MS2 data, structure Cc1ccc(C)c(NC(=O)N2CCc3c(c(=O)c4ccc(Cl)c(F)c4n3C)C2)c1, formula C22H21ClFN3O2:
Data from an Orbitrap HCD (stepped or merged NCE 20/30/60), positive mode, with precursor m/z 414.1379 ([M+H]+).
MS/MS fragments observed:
293.049  100%, 250.043  23%, 414.138  16%, 235.020  12%, 238.043  10%, 210.048  9%, 236.028  9%, 148.076  8%, 265.054  7%, 267.069  6%, 252.022  5%, 56.013  5%
